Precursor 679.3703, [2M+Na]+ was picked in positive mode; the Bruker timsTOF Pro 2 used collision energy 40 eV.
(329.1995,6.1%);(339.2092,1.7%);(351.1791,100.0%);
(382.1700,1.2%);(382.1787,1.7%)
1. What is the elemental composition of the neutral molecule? C18H24N4O2
